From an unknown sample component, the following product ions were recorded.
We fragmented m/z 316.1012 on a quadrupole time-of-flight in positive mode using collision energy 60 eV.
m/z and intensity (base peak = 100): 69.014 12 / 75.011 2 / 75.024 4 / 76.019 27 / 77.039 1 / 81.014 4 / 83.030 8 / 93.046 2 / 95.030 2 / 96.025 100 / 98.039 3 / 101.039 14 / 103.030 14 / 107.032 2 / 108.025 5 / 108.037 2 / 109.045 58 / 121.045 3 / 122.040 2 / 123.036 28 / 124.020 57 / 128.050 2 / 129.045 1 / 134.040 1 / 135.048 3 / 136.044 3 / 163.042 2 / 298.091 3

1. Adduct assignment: [M+H]+
2. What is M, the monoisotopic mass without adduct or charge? 315.0932
3. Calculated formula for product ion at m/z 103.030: C6H3N2+
4. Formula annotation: C15H11F2N5O
5. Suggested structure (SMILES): O=C(Nc1nnc(Cc2ccc(F)cc2)[nH]1)c1ccncc1F
